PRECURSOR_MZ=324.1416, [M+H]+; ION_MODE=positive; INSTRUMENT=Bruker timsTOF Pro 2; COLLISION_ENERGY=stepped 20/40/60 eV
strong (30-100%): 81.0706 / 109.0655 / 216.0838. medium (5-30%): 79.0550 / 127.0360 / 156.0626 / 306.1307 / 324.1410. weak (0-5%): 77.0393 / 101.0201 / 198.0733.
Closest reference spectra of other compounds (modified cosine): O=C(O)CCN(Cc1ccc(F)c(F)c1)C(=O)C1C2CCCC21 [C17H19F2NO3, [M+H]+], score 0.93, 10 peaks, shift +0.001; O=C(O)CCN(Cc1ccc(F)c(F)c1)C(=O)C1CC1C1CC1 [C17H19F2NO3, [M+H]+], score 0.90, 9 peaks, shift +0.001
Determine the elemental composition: C17H19F2NO3
Assign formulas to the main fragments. 216.0838 C10H12F2NO2+, 127.0360 C7H5F2+, 81.0706 C6H9+
Report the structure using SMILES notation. C(CC(=O)O)N(Cc1cccc(F)c1F)C(=O)C1C2CCCC21
